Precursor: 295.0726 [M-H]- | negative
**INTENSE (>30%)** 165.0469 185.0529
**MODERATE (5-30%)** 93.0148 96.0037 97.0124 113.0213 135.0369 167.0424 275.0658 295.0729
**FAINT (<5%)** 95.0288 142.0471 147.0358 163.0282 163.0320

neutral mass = 296.0795
candidate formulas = C9H17F4O4P (-0.6 ppm), C16H18ClFS (-1.0 ppm), C14H14F2N2OS (+1.3 ppm), C12H8N8O2 (+9.6 ppm); 48 CHNOPSFCl formulas within 10 ppm
formula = C14H14F2N2OS
fragments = 185.0529 C8H7F2N2O-; 165.0469 C8H6FN2O-; 135.0369 C7H4FN2-
groups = amide; aniline nitrogen; benzene ring; thiophene; aryl fluoride
smiles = O=C(CNc1cc(F)ccc1F)NCCc1cccs1
name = 2-[(2,5-difluorophenyl)amino]-N-[2-(thiophen-2-yl)ethyl]acetamide
instrument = Bruker timsTOF Pro 2
collision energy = 20/40/60 eV combined
ccs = 169.6
